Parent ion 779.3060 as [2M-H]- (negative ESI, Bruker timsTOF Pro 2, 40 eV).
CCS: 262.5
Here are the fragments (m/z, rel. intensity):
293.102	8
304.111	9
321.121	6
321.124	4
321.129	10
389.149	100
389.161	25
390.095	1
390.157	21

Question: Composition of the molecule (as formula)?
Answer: C23H22N2O4
Question: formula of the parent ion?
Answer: C46H43N4O8-
Question: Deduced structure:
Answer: C(=O)(Nc1cc(C(=O)NC2CCOc3c(C)cccc32)ccc1C)c1ccco1
